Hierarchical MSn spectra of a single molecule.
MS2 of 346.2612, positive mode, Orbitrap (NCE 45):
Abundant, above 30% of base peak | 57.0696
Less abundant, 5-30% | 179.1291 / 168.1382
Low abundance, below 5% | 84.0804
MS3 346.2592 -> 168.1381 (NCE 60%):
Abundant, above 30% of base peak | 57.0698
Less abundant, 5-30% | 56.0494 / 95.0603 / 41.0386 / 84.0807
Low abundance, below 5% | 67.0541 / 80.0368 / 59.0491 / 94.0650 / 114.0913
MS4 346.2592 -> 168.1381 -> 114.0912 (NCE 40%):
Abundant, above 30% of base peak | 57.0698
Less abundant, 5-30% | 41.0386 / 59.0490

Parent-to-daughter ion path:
C19H32N5O+ -(C9H14N4)-> C10H18NO+ -(C4H6)-> C6H12NO+
Question: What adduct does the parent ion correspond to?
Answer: [M+H]+
Question: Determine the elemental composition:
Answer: C19H31N5O
Question: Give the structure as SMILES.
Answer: CN(C)c1cc(N(C2CC2)C2CCN(C(=O)C(C)(C)C)CC2)ncn1
